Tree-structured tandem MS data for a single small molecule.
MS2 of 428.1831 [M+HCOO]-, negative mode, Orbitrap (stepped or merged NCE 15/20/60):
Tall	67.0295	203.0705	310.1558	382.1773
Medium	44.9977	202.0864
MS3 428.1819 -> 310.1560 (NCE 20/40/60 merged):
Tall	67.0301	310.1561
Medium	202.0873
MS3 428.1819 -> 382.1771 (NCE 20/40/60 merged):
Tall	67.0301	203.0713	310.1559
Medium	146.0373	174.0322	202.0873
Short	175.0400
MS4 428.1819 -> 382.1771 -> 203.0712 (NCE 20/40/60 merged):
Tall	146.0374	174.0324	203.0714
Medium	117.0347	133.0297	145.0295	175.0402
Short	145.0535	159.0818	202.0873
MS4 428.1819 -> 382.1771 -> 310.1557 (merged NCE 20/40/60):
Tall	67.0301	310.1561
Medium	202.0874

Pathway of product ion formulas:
C22H26N3O6- -(C4H6O4)-> C18H20N3O2-
C22H26N3O6- -(CH2O2)-> C21H24N3O4- -(C9H13N3O)-> C12H11O3-
C22H26N3O6- -(CH2O2)-> C21H24N3O4- -(C3H4O2)-> C18H20N3O2-
formula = C21H25N3O4
smiles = CCCc1cc(=O)oc2cc(OC(C)C(=O)NCCCn3ccnc3)ccc12
name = N-[3-(1H-imidazol-1-yl)propyl]-2-[(2-oxo-4-propyl-2H-chromen-7-yl)oxy]propanamide
